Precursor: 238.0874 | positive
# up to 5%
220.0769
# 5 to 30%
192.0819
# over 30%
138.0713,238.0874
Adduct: [M+H]+
Formula: C12H12FNO3
Smiles: Cc1cc(N2CC(C(=O)O)CC2=O)ccc1F
Instrument: Orbitrap ID-X
Collision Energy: NCE 20
